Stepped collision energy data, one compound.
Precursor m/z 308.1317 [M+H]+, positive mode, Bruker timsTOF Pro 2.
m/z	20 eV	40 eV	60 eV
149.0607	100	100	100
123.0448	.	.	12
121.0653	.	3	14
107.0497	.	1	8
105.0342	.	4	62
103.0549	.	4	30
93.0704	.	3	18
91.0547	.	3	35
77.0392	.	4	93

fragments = 149.0607 C9H9O2+, 123.0448 C7H7O2+, 121.0653 C8H9O+, 105.0342 C7H5O+, 103.0549 C8H7+, 93.0704 C7H9+, 91.0547 C7H7+, 77.0392 C6H5+
formula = C16H21NO3S
smiles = O=C(CSCc1cccc2c1OCCO2)NC1CCCC1
name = N-cyclopentyl-2-{[(2,3-dihydro-1,4-benzodioxin-5-yl)methyl]sulfanyl}acetamide
